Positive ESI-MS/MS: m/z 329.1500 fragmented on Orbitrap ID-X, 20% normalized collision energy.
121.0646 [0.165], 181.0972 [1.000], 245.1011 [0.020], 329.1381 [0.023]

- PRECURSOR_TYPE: [M+H]+
- Formulas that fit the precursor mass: C10H22ClFN6O3 (+0.4 ppm), C18H20N2O4 (+1.3 ppm), C16H22F2N2OS (+1.9 ppm), C19H16N6 (-2.8 ppm), C16H25O5P (-3.8 ppm); 23 CHNOPSFCl formulas within 5 ppm
- Which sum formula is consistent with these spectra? C18H20N2O4
- Annotation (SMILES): COc1ccc(CC(=O)NNC(=O)Cc2ccc(OC)cc2)cc1
